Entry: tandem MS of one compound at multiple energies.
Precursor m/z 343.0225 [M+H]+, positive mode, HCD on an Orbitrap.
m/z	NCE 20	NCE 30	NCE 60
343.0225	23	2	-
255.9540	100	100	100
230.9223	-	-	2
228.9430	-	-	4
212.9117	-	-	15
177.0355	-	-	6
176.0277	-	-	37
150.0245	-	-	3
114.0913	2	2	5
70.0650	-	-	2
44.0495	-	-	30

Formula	C12H15BrN4OS
Smiles	Brc1cc2ncnc(NCCN3CCOCC3)c2s1
